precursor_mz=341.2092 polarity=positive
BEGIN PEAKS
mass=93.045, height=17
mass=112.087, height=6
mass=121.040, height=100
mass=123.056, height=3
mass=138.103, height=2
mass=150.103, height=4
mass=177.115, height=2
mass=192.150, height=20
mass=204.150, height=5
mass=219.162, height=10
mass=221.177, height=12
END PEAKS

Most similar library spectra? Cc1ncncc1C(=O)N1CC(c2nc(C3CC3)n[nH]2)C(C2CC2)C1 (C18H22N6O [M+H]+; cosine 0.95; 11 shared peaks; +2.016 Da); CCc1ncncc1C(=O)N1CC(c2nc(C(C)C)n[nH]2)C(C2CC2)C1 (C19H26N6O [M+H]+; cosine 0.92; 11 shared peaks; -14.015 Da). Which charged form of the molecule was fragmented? [M+H]+. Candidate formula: C18H24N6O. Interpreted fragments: 221.177 C12H21N4+, 219.162 C12H19N4+, 204.150 C12H18N3+, 192.150 C11H18N3+, 150.103 C8H12N3+, 121.040 C6H5N2O+, 112.087 C5H10N3+, 93.045 C5H5N2+. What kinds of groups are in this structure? amide, pyrrolidine, pyrimidine. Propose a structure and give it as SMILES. CC(C)c1n[nH]c(C2CN(C(=O)c3cncnc3C)CC2C2CC2)n1. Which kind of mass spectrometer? Bruker timsTOF Pro 2. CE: 40 eV. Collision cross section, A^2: 183.3.
